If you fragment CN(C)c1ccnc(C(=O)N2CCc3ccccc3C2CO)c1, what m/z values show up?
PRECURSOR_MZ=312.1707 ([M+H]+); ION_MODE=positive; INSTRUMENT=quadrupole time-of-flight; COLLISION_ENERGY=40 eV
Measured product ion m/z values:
High (above 30% of base peak): 121.0766 [C7H9N2+]. Mid (5-30%): 117.0702 [C9H9+]	119.0855 [C9H11+]	129.0704 [C10H9+]	146.0969 [C10H12N+]	149.0716 [C8H9N2O+]	167.0823	294.1606 [C18H20N3O+]. Low (below 5%): 91.0545 [C7H7+]	94.0649	106.0530 [C6H6N2+]	128.0624 [C10H8+]	131.0734 [C9H9N+]	148.0873 [C8H10N3+].
CCS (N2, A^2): 175.1
